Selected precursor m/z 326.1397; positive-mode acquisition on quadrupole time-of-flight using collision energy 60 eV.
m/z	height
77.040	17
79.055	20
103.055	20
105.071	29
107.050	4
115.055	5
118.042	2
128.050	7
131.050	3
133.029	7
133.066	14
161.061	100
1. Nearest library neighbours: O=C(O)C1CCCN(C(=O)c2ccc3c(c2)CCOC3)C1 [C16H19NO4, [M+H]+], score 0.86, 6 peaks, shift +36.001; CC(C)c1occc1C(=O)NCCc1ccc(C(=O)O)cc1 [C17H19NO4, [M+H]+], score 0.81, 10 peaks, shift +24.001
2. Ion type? [M+H]+
3. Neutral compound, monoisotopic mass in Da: 325.1314
4. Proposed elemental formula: C19H19NO4
5. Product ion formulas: 161.061 C10H9O2+, 105.071 C8H9+, 103.055 C8H7+
6. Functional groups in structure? carboxylic acid; amide; benzene ring
7. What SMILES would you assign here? CC1Cc2cc(C(=O)Nc3cccc(C(C)C(=O)O)c3)ccc2O1
